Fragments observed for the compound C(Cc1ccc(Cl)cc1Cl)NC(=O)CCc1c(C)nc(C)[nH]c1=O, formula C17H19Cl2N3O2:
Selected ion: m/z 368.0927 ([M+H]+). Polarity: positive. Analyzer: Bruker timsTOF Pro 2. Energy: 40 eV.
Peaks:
strong (>30%): 137.072 [C7H9N2O+] 151.087 [C8H11N2O+] 179.082 [C9H11N2O2+]
medium (5-30%): 96.045 [C5H6NO+] 110.061
weak (<5%): 172.992 [C8H7Cl2+]
